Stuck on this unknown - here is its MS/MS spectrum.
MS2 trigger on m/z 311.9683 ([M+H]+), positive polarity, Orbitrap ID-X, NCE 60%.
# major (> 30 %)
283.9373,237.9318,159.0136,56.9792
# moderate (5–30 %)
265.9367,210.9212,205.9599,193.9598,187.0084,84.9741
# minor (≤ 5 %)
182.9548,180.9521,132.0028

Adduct [M+H]+ -> M = 311.9683 - 1.0073 = 310.9610 Da
Allowing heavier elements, C12H10BrNO2S fits at -1.7 ppm (RDBE 8).
Key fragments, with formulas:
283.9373 C10H7BrNO2S+, loss of ethylene (C2H4)
237.9318 C9H5BrNS+, loss of C3H6O2
187.0084 C10H5NOS+, loss of C2H6BrO
159.0136 C9H5NS+, loss of C3H6BrO2
Substructure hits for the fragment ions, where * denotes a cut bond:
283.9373 *OC(=O)c1csc(-c2ccccc2Br)n1
237.9318 *c1csc(-c2ccccc2Br)n1
187.0084 *C(=O)c1csc(-c2ccccc2*)n1
159.0136 *c1csc(-c2ccccc2*)n1
Hence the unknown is c1ccc(Br)c(-c2nc(C(=O)OCC)cs2)c1, corresponding to C12H10BrNO2S.
